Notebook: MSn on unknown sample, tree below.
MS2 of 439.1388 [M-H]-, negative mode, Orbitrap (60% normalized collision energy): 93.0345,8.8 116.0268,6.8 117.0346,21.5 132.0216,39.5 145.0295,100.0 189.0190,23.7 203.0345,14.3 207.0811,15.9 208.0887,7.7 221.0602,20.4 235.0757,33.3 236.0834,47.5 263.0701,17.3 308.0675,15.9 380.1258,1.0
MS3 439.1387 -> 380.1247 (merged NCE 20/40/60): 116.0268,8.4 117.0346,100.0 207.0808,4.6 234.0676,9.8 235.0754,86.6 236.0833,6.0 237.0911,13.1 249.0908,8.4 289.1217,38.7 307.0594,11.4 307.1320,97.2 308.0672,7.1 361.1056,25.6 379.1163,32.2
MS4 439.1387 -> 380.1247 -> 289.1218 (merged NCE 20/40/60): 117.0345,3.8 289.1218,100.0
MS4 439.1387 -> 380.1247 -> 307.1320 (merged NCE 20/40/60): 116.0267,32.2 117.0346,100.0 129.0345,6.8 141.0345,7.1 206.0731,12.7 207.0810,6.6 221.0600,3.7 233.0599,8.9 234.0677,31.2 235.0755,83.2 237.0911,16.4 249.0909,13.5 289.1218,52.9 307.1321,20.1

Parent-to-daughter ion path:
C24H23O8- -(C2H3O2)-> C22H20O6- -(C2H3O4)-> C20H17O2-
C24H23O8- -(C2H3O2)-> C22H20O6- -(C2HO3)-> C20H19O3-
Question: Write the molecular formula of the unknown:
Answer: C24H24O8
Question: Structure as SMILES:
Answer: COC(=O)C1(Cc2ccc(O)c(CC3OC3(C)C)c2)OC(=O)C(O)=C1c1ccc(O)cc1
Question: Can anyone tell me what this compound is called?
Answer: Butyrolactone III
